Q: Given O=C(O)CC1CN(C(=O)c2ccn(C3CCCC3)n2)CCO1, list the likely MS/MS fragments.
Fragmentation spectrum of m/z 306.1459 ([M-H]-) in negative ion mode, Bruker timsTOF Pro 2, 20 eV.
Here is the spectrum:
m/z & Rel. Int. \\
135.093 & 0.138 \\
179.082 & 1.000 \\
222.125 & 0.097 \\
306.146 & 0.936 \\
